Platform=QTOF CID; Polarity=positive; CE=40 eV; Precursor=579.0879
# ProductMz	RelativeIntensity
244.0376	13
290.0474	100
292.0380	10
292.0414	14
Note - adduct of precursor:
[2M+H]+
Suggest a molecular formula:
C14H11NO4S
